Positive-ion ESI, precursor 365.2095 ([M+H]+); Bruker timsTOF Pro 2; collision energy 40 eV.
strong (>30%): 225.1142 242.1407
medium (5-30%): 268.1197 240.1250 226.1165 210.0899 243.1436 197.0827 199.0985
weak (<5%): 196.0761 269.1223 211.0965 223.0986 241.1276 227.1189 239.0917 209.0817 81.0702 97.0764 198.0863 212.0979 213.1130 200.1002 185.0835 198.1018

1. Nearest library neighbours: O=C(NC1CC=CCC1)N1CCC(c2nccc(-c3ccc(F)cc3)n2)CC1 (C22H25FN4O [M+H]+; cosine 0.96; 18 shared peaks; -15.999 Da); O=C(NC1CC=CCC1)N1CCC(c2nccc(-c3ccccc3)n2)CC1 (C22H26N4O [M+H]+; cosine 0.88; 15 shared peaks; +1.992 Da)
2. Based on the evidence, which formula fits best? C20H24N6O
3. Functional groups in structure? urea, piperidine, pyrimidine
4. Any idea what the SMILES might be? O=C(NC1CC=CCC1)N1CCC(c2nccc(-c3cncnc3)n2)CC1
